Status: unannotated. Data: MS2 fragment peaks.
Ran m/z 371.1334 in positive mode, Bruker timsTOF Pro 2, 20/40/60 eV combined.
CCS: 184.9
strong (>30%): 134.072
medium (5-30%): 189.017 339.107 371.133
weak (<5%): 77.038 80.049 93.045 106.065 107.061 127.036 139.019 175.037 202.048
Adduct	[M+H]+
Neutral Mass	370.1253
Fragments	339.107 C15H14F3N4O2+; 189.017 C8H4F3O2+; 134.072 C7H8N3+
Neutral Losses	CH4O (methanol) to 339.107
Formula	C16H17F3N4O3
Rdbe	9
Smiles	COCc1nc2n(n1)CC(NC(=O)c1cc(OC(F)F)ccc1F)CC2
